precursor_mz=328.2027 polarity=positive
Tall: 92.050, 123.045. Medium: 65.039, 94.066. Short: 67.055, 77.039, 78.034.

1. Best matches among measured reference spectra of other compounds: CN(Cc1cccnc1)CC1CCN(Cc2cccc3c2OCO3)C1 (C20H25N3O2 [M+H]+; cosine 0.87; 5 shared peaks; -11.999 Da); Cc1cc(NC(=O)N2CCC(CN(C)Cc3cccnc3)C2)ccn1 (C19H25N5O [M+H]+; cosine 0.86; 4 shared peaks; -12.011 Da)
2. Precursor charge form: [M+H]+
3. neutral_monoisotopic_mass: 327.1947
4. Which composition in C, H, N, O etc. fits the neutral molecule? C19H25N3O2
5. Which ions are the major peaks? 123.045 C7H7O2+, 94.066 C6H8N+, 92.050 C6H6N+
6. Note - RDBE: 9
7. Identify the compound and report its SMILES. Cc1cc(C)c(C(=O)N2CCC(CN(C)Cc3cccnc3)C2)o1
8. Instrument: Bruker timsTOF Pro 2
9. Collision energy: 60 eV
10. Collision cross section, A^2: 175.6
